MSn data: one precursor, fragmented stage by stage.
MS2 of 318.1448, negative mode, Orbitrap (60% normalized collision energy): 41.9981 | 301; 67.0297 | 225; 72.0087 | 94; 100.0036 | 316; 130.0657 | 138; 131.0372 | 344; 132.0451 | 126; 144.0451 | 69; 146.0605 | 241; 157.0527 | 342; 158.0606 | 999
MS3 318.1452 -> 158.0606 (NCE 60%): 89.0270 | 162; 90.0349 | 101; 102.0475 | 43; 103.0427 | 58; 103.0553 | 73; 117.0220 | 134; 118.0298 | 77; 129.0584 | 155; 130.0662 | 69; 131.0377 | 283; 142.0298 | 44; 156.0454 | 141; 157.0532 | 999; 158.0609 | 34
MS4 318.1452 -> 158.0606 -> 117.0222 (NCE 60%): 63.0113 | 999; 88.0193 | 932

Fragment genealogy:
C16H20N3O4- -(C6H12N2O3)-> C10H8NO- -(C3H5)-> C7H3NO-
1. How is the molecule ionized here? [M-H]-
2. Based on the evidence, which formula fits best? C16H21N3O4
3. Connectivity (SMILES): CC(C)N(C)C(=O)NC(Cc1c[nH]c2ccc(O)cc12)C(=O)O
